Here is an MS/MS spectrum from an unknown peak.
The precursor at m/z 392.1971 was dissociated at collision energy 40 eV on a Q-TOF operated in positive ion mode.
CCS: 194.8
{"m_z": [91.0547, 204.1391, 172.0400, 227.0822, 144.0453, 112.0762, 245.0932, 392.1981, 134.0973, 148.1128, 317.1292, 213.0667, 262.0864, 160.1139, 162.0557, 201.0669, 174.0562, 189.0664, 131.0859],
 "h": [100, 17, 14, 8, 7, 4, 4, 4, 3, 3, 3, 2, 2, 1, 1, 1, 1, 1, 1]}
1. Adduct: [M+H]+
2. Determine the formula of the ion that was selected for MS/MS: C23H26N3O3+
3. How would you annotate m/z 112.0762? C6H10NO+
4. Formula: C23H25N3O3
5. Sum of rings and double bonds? 13
6. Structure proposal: c1(=O)[nH]c(C(=O)NCC2CN(Cc3ccccc3)CCCO2)cc2ccccc12
7. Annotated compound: N-[(4-benzyl-1,4-oxazepan-2-yl)methyl]-1-oxo-1,2-dihydroisoquinoline-3-carboxamide
